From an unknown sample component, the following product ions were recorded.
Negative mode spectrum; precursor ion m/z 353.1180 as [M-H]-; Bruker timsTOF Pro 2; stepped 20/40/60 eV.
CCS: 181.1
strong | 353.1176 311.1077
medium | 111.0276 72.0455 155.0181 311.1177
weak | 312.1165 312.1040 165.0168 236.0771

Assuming [M-H]-, what neutral mass results? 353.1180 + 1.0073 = 354.1253 Da.
91 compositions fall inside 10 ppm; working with C16H22N2O5S (+0.9 ppm; RDBE 7).
My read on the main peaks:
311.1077 C14H19N2O4S-, loss of ketene (C2H2O)
111.0276 C6H7S-, loss of C10H14N2O5
72.0455 C3H6NO-, loss of C13H15NO4S
Cleaved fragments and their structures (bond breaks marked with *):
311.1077 *N(CC(=O)O)CC1CN(C(=O)c2cc(C)c(C)s2)CCO1
111.0276 *c1cc(C)c(C)s1
Taken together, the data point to CC(=O)N(CC(=O)O)CC1CN(C(=O)c2cc(C)c(C)s2)CCO1 (C16H22N2O5S).
